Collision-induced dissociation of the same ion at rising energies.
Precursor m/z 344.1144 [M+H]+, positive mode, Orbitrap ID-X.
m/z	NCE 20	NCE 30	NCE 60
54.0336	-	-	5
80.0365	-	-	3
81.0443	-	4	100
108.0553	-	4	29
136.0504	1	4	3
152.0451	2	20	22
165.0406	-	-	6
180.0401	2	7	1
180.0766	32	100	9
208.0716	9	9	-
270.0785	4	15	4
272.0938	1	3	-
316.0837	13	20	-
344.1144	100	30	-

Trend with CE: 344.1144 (C16H15FN5O3+) dominant early, 81.0443 (C4H5N2+) dominant late.
{"formula": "C16H14FN5O3", "smiles": "CCOC(=O)CNc1ncncc1-c1nc(-c2ccccc2F)no1"}
